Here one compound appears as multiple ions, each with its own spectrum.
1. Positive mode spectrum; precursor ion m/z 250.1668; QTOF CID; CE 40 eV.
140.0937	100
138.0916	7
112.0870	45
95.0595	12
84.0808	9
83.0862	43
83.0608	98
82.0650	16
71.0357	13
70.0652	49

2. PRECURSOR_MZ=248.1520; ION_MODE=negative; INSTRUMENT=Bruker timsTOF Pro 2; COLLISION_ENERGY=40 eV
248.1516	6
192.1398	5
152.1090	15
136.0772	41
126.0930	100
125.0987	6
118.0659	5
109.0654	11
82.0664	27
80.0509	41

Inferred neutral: 249.1595 from 250.1668 as [M+H]+; 249.1593 from 248.1520 as [M-H]-
formula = C12H19N5O
fragments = from the [M+H]+ precursor, 140.0937 C5H10N5+, 83.0862 C6H11+, 82.0650 C5H8N+, 71.0357 CH3N4+, 70.0652 C4H8N+
smiles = CC1(C)CC(C(=O)N2CCCC2c2nnn[nH]2)C1
name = 5-[1-(3,3-dimethylcyclobutanecarbonyl)pyrrolidin-2-yl]-1H-1,2,3,4-tetrazole
